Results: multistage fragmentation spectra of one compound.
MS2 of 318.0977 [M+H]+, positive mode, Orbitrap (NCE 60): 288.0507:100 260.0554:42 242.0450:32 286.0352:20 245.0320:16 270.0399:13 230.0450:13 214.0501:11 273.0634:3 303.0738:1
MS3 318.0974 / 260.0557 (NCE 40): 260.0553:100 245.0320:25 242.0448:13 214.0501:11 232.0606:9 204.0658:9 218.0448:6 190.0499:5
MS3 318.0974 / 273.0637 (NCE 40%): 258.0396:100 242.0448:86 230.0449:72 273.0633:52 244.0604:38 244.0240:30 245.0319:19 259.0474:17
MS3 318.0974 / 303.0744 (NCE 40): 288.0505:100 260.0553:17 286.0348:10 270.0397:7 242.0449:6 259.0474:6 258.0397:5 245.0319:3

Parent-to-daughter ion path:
C16H16NO6+, minus C3H6O gives C13H10NO5+
C16H16NO6+, minus C2H5O gives C14H11NO5+
C16H16NO6+, minus CH3 gives C15H13NO6+
Q: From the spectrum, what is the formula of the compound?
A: C16H15NO6
Q: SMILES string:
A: c12c(OC)c(O)cc(O)c1c(=O)c1ccc(O)c(OC)c1n2C
Q: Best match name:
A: buxifoliadine-H
